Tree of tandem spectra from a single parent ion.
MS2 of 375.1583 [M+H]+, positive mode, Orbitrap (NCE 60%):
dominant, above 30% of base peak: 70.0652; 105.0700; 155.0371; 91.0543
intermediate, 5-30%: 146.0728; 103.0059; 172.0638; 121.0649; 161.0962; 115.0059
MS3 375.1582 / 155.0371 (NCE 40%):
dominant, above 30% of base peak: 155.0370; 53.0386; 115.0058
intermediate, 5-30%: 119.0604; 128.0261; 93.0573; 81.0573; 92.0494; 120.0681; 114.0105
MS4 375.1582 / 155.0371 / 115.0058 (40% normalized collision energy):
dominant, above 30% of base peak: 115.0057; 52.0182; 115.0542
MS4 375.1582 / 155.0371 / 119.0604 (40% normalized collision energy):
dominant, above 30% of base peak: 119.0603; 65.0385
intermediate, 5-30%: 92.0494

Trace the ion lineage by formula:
C19H24ClN4O2+, minus C12H16N2O2 gives C7H8ClN2+, minus C3H4 gives C4H4ClN2+
C19H24ClN4O2+, minus C12H16N2O2 gives C7H8ClN2+, minus ClH gives C7H7N2+
Formula: C19H23ClN4O2
Smiles: COc1ccccc1C1(CNC(=O)N2CCC(n3cc(Cl)cn3)C2)CC1
